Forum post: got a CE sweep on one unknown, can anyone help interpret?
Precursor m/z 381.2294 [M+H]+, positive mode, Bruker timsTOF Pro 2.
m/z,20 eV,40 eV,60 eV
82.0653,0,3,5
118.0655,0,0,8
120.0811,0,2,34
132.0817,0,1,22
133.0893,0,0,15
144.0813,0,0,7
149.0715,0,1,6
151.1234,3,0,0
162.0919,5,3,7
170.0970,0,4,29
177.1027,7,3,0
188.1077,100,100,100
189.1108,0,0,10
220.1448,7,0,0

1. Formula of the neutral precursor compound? C22H28N4O2
2. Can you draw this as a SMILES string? CC(NC(=O)N1CCC(n2cccc2)CC1)c1ccc(N2CCCC2=O)cc1
3. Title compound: N-{1-[4-(2-oxopyrrolidin-1-yl)phenyl]ethyl}-4-(1H-pyrrol-1-yl)piperidine-1-carboxamide
